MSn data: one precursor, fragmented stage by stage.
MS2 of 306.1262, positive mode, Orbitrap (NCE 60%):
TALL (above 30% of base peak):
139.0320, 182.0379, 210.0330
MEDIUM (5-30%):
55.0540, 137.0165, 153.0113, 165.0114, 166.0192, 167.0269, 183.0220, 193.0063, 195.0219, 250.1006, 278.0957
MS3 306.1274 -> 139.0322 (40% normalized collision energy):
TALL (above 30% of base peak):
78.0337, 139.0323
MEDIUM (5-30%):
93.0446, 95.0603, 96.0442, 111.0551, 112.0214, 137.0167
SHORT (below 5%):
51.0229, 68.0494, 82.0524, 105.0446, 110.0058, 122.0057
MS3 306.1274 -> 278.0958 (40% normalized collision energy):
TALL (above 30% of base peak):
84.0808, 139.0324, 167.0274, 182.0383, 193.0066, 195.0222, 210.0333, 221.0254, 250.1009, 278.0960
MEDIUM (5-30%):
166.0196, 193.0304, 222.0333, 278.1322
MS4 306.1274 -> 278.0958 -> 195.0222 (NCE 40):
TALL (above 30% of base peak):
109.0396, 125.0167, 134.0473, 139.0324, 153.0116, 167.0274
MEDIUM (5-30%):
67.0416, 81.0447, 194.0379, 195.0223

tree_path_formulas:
C15H20N3O2S+ -(C9H13NO2)-> C6H7N2S+
C15H20N3O2S+ -(C2H4)-> C13H16N3O2S+ -(C5H9N)-> C8H7N2O2S+
adduct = [M+H]+
formula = C15H19N3O2S
smiles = CCC1(CNC(=O)c2cnc3c(c2)NC(=O)CS3)CCC1
